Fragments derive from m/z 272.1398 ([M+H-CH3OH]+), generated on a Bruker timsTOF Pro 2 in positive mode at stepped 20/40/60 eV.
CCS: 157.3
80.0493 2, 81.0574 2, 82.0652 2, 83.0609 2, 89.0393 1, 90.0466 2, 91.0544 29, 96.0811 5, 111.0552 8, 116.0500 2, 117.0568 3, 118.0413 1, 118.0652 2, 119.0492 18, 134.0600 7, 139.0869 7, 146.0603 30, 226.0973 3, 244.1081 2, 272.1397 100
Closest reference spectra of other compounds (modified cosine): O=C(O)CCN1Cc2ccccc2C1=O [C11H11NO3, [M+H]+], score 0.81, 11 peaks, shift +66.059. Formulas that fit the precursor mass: C16H21N3O3 (+1.5 ppm), C14H23F2N3S (+2.2 ppm), C14H26NO4P (-4.0 ppm), C10H23F2N3O5 (-6.1 ppm); 20 CHNOPSFCl formulas within 10 ppm. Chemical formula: C16H21N3O3. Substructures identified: amide, methoxy, urea, benzene ring, piperidine. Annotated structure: COCc1ccccc1C(=O)N1CCC2C(C1)NC(=O)N2C. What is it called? (3aR,7aS)-5-[2-(methoxymethyl)benzoyl]-1-methyl-octahydro-1H-imidazo[4,5-c]pyridin-2-one.
